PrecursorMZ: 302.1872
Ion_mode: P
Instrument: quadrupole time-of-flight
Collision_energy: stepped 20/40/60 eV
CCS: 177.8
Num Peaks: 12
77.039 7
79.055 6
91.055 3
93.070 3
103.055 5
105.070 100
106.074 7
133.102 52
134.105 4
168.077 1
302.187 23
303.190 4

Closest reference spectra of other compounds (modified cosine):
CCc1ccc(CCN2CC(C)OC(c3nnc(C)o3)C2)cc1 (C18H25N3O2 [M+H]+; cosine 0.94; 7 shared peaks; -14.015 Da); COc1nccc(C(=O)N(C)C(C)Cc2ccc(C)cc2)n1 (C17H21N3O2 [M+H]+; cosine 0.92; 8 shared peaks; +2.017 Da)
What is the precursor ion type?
[M+H]+
Which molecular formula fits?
C17H23N3O2
Annotated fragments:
133.102 C10H13+; 105.070 C8H9+; 103.055 C8H7+; 79.055 C6H7+; 77.039 C6H5+
Any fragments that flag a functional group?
91.055 = benzyl/tropylium, 77.039 = phenyl
2D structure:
CC(C)c1ccccc1CN1CCC(c2n[nH]c(=O)o2)CC1
